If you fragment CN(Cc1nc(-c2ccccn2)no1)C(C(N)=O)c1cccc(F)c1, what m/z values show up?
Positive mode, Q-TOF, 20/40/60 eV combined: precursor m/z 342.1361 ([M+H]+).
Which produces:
97.045:9 124.056:71 138.072:77 150.072:3 152.051:21 167.098:2 195.093:100 297.116:3
CCS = 174.3
